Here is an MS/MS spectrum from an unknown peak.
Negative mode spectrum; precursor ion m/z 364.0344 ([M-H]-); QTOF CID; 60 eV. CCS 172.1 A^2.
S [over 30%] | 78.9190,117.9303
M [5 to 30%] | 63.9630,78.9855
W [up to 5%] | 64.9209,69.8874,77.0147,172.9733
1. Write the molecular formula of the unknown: C12H20BrN3O3S
2. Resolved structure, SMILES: CCc1n[nH]c(C(=O)N(CC)C(C)CS(C)(=O)=O)c1Br
